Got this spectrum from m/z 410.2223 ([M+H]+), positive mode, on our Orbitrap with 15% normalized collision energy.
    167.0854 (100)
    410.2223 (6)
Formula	C27H27N3O
Groups	amide; tertiary amine; benzene ring; indole; piperazine
Smiles	O=C(Cc1c[nH]c2ccccc12)N1CCN(C(c2ccccc2)c2ccccc2)CC1
